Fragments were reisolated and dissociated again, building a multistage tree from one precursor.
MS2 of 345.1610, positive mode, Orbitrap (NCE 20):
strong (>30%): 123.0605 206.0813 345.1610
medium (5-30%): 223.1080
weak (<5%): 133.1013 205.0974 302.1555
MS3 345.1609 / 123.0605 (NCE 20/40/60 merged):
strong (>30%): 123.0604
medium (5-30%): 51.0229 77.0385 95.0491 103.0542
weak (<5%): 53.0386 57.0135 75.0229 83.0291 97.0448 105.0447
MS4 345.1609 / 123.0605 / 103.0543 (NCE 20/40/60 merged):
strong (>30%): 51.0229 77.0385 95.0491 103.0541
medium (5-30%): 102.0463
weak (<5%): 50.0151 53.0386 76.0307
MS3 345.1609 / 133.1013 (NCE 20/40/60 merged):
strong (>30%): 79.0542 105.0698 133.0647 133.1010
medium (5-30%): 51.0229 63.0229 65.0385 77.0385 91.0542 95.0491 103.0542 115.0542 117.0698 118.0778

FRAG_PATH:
C19H22FN2O3+, minus C11H14N2O3 gives C8H8F+, minus FH gives C8H7+
adduct	[M+H]+
formula	C19H21FN2O3
smiles	Cc1ccc(CNC(=O)c2coc3c2C(=O)NCC(C)(C)C3)cc1F
